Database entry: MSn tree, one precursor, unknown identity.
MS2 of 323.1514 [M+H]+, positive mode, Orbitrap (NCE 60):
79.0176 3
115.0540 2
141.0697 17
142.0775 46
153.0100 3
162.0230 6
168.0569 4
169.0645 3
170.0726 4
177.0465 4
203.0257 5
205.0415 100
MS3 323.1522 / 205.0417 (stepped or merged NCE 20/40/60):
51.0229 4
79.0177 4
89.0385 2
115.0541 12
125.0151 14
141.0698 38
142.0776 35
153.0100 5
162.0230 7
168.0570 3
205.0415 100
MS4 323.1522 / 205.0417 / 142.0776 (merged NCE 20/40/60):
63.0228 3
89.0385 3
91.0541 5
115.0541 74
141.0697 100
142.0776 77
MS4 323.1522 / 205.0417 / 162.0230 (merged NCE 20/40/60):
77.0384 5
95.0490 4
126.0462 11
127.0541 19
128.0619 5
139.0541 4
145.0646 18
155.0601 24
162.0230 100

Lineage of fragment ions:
C17H24ClN2O2+, minus C5H14N2O gives C12H10ClO+, minus CClO gives C11H10+
C17H24ClN2O2+, minus C5H14N2O gives C12H10ClO+, minus C2H3O gives C10H7Cl+
1. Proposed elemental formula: C17H23ClN2O2
2. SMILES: Cc1c(Cl)cccc1-c1ccc(CNCCNCC(C)O)o1
